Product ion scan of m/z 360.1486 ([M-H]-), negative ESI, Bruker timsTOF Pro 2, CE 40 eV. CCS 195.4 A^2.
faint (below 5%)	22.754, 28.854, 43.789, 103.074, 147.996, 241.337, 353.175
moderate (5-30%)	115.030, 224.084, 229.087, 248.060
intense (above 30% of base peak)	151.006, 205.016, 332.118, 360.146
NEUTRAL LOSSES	C2H4 (ethylene) to 332.118
FORMULA	C19H24ClN3O2
SMILES	N#Cc1ccc(NC(=O)CCN2CCOCC(C3CCC3)C2)cc1Cl
